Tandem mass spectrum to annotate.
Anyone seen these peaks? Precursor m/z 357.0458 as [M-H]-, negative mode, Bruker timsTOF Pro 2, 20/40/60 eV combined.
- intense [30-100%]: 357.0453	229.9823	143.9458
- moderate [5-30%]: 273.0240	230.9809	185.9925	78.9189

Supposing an [M-H]- ion, M works out to 357.0458 + 1.0073 = 358.0531 Da.
The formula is C14H19BrN2O4 (+0.7 ppm, RDBE 6).
Here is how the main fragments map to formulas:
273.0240 C10H14BrN2O2-, loss of C4H4O2
185.9925 C7H9BrN-, loss of C7H9NO4
143.9458 C4H3BrN-, loss of C10H15NO4
78.9189 Br-, loss of C14H18N2O4; bromide
Candidate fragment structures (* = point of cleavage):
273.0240 *OCCN(*)C(=O)c1cc(Br)cn1C(C)C
185.9925 *c1cc(Br)cn1C(C)C
143.9458 *c1cc(Br)cn1*
Everything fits CC(C)n1cc(Br)cc1C(=O)N1CCOC(CC(=O)O)C1, a C14H19BrN2O4 molecule.
Mirror-image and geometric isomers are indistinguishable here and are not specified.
